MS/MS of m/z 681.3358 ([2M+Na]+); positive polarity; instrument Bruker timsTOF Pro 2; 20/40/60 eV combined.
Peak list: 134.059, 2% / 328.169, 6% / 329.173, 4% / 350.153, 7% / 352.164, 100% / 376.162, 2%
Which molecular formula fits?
C18H23N3O3
Peak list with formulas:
352.164 C18H23N3NaO3+
Structure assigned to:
2,5-dimethyl-N-[1-(1-methyl-1H-pyrrole-3-carbonyl)piperidin-4-yl]furan-3-carboxamide
Q: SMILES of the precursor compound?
Cc1cc(C(=O)NC2CCN(C(=O)c3ccn(C)c3)CC2)c(C)o1
